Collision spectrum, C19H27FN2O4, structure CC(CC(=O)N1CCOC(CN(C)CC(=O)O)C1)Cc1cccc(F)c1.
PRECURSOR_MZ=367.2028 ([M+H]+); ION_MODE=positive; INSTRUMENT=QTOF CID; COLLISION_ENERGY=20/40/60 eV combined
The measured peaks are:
# Peak m/z,Relative intensity [%]
100.076,13
102.055,10
109.045,53
128.071,12
161.076,10
179.087,11
189.124,26
367.203,100
Ion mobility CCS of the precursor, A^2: 182.9
